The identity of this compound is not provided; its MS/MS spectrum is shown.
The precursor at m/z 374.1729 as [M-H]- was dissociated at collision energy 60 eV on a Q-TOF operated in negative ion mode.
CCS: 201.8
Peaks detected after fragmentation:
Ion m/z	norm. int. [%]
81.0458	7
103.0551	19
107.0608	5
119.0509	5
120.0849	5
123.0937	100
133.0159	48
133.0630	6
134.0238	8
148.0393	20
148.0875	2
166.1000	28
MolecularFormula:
C19H25N3O5
Assigned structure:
COc1ccc(C(CC(=O)O)NC(=O)c2cc(C(C)(C)C)n[nH]2)cc1OC
